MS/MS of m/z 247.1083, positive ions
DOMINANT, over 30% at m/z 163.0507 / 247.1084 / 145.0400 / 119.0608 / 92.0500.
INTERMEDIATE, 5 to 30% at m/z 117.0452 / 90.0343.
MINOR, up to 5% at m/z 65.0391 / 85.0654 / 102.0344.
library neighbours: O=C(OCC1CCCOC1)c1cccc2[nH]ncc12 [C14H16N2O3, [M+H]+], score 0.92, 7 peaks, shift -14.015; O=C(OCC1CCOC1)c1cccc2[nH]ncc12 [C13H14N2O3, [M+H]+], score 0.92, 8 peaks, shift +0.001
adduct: [M+H]+
formula: C13H14N2O3
precursor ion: C13H15N2O3+
smiles: O=C(OCC1CCCO1)c1cccc2[nH]ncc12
instrument: Bruker timsTOF Pro 2
collision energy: 20/40/60 eV combined
ccs: 159.9
